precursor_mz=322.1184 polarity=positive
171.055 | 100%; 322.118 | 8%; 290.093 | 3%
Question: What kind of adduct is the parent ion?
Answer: [M+H]+
Question: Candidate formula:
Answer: C18H15N3O3
Question: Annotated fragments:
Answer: 171.055 C10H7N2O+
Question: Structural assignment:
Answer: COC(=O)c1ccccc1NC(=O)c1ccc(-n2cccn2)cc1
Question: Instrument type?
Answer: Orbitrap ID-X
Question: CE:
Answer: 15% (normalized)
